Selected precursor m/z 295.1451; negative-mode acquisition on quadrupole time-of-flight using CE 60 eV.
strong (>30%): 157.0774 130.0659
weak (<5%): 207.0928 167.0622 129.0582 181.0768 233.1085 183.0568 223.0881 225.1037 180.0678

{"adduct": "[M-H]-", "neutral_mass": "296.1525", "precursor_ion": "C18H19N2O2-", "fragments": "207.0928 C14H11N2-; 167.0622 C11H7N2-; 157.0774 C10H9N2-; 130.0659 C9H8N-", "formula": "C18H20N2O2", "rdbe": "10", "groups": "amide; benzene ring; pyridine", "smiles": "Cc1nc2ccccc2cc1NC(=O)C1(C)CC2CCC1O2", "name": "2-methyl-N-(2-methylquinolin-3-yl)-7-oxabicyclo[2.2.1]heptane-2-carboxamide"}
